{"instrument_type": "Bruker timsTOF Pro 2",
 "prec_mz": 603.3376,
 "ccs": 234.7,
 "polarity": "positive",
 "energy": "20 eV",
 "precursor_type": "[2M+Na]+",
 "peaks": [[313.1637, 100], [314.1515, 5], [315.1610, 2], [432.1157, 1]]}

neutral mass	290.1743
formula	C15H22N4O2
fragments	313.1637 C15H22N4NaO2+
